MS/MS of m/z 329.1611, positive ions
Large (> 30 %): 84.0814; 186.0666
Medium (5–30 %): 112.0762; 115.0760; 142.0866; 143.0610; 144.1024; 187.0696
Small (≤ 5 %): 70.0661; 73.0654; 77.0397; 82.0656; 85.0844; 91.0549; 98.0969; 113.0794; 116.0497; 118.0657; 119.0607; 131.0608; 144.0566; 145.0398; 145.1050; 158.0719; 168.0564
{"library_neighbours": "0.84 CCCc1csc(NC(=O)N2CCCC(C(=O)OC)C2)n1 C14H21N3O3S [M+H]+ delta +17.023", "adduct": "[M+H]+", "formula": "C17H20N4O3", "precursor_ion": "C17H21N4O3+", "diagnostic_ions": "84.0814 = tetrahydropyridinium (piperidine type)", "smiles": "COC(=O)C1CCCN(C(=O)Nc2ccn(-c3ccccc3)n2)C1", "instrument": "Bruker timsTOF Pro 2", "collision_energy": "40 eV", "ccs": "179.4"}
